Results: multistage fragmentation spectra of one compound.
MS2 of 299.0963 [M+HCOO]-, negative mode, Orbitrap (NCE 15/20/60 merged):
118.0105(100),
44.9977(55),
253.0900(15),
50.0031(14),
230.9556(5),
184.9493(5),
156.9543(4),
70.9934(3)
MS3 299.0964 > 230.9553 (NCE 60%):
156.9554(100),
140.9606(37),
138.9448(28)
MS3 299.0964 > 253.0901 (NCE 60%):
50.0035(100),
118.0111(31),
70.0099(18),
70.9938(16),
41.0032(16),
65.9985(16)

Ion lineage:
C12H13F2N4O3- -(CH2O2)-> C11H11F2N4O-
1. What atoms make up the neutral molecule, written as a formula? C11H12F2N4O
2. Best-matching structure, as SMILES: CCc1cc(NCc2cc(C(F)F)on2)ncn1
